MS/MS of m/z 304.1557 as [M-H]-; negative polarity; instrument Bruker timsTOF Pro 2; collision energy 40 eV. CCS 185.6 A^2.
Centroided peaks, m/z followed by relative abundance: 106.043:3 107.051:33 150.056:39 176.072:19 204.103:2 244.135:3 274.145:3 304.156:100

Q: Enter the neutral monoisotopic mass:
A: 305.1627
Q: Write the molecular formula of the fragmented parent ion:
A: C17H22NO4-
Q: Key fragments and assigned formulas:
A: 176.072 C10H10NO2-, 150.056 C8H8NO2-, 107.051 C7H7O-, 106.043 C7H6O-
Q: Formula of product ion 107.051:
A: C7H7O-
Q: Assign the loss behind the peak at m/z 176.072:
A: C7H12O2
Q: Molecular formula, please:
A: C17H23NO4
Q: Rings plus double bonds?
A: 7
Q: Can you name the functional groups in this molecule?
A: amide, phenol, benzene ring
Q: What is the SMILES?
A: Cc1ccc(C(=O)NC2CCOC3(CCOCC3)C2)cc1O
Q: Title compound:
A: N-{1,9-dioxaspiro[5.5]undecan-4-yl}-3-hydroxy-4-methylbenzamide
